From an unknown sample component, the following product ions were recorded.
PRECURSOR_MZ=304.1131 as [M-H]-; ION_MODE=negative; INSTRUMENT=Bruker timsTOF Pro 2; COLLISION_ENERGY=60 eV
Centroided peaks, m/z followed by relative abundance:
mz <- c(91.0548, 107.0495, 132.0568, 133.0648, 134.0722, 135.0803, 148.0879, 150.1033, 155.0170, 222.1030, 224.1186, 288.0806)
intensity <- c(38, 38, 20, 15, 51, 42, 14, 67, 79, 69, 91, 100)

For [M-H]- the neutral molecule weighs 304.1131 + 1.0073 = 305.1204.
A 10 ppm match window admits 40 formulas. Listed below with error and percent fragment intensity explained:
C13H13F2N7 +1.1 ppm, 85%
C15H19N3O2S +1.9 ppm, 100%
C12H17F2N3O4 +5.5 ppm, 85%
C15H16FN3O3 +9.2 ppm, 87%
Taking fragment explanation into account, C15H19N3O2S ranks highest (+1.9 ppm; RDBE 8).
Fragment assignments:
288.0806 C14H14N3O2S-, loss of CH4
155.0170 C7H7O2S-, loss of C8H11N3
150.1033 C8H12N3-, loss of C7H6O2S
148.0879 C8H10N3-, loss of C7H8O2S
134.0722 C7H8N3-, loss of C8H10O2S
132.0568 C7H6N3-, loss of C8H12O2S
91.0548 C7H7-, loss of C8H11N3O2S
Confirmed: Cc1cccc(S(=O)(=O)Nc2cnc(C(C)(C)C)nc2)c1 (C15H19N3O2S).
